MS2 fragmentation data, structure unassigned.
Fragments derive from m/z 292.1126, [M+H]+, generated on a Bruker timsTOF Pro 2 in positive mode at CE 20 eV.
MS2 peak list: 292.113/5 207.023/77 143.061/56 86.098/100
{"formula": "C14H17N3O2S", "smiles": "O=S(=O)(Nc1cccc2cccnc12)N1CCCCC1"}
